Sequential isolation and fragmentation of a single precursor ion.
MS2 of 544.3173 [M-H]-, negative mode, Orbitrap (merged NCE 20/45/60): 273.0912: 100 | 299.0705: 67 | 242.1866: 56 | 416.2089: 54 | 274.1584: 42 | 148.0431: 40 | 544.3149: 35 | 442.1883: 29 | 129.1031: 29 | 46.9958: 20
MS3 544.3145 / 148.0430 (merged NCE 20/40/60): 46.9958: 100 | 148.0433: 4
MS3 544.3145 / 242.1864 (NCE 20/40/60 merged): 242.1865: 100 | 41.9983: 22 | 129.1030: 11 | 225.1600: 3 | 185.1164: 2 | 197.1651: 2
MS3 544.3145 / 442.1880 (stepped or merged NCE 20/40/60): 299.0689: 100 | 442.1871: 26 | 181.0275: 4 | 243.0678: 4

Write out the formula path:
C25H46N5O6S-, minus C20H36N4O4 gives C5H10NO2S-
C25H46N5O6S-, minus C13H22N2O4S gives C12H24N3O2-
{"formula": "C25H47N5O6S", "smiles": "CCC(C)C(N)C(=O)NC(C(=O)NCC(=O)NC(CC(C)C)C(=O)NC(CCSC)C(=O)O)C(C)CC"}
